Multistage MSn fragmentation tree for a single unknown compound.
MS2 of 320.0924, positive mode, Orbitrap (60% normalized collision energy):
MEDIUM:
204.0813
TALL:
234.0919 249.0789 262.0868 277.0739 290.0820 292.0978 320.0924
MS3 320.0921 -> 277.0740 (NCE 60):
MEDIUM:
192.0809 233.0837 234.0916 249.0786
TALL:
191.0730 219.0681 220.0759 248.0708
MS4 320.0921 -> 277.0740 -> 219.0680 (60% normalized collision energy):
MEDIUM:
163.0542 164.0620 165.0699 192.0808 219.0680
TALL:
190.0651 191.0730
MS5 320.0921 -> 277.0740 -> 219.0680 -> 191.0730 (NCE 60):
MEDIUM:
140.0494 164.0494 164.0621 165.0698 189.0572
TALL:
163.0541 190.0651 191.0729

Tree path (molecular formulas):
C19H14NO4+ -(C2H3O)-> C17H11NO3+ -(C2H2O2)-> C15H9NO+ -(CO)-> C14H9N+
Adduct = [M]+
Formula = C19H14NO4+
Np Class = Alkaloids / Tyrosine alkaloids
Smiles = c1c2c(cc3c1OCO3)-c1cc3ccc4c(c3c[n+]1CC2)OCO4
Name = Coptisine
